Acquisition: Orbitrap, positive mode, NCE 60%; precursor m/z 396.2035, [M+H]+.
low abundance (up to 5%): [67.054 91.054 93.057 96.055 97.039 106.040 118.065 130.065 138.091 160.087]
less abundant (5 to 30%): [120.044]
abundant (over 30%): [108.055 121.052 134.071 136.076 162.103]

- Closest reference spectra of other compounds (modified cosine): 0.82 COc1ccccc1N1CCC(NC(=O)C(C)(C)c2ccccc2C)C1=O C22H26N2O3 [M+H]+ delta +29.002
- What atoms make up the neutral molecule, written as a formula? C21H25N5O3
- Assign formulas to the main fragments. 162.103 C9H12N3+; 136.076 C8H10NO+; 134.071 C7H8N3+
- Structural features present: amide; lactam; methoxy; benzene ring; piperidine; pyrimidine
- In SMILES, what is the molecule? COc1ccccc1N1CC(C(=O)NC2CCCN(c3ncccn3)C2)CC1=O
